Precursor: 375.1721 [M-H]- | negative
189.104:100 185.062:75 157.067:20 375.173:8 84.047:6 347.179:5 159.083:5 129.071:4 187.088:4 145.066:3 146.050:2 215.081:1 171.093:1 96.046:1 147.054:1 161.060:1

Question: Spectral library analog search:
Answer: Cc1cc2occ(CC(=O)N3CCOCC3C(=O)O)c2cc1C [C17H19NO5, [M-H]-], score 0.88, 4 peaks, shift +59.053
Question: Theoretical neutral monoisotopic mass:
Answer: 376.1787
Question: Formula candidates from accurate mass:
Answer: C17H30Cl2N4O (-0.8 ppm), C23H24N2O3 (+1.8 ppm), C23H27ClF2 (+6.5 ppm), C10H24ClF3N10 (-8.6 ppm), C14H31F2N2O3PS (+8.7 ppm); 79 CHNOPSFCl formulas within 10 ppm
Question: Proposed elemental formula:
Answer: C23H24N2O3
Question: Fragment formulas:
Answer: 347.179 C22H23N2O2-; 189.104 C11H13N2O-; 185.062 C12H9O2-; 157.067 C11H9O-; 84.047 C4H6NO-
Question: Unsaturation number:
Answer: 13
Question: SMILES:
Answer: Cc1ccc2c(CC(=O)Nc3cccc(CN4CCCC4=O)c3)coc2c1C
Question: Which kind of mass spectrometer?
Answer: Bruker timsTOF Pro 2
Question: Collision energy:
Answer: 40 eV
Question: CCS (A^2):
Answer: 204.5
